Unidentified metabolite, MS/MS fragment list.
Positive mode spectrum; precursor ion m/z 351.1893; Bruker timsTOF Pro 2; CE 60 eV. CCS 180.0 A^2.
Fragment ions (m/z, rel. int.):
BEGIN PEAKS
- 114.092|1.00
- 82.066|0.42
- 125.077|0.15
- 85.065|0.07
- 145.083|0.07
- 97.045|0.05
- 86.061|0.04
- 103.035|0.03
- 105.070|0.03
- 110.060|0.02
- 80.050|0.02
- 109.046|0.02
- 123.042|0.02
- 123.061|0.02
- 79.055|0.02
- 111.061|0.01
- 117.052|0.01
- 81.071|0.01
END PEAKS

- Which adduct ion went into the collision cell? [M+H]+
- Assign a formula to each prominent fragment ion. 145.083 C8H11F2+, 125.077 C8H10F+, 114.092 C6H12NO+, 85.065 C5H9O+, 82.066 C5H8N+
- So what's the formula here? C16H25F3N2O3
- RDBE: 4
- Functional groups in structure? amide, methoxy, pyrrolidine, trifluoromethyl
- Structure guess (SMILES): COCC1(C(N)=O)CCCN1C(=O)CC1CCC(C(F)(F)F)CC1
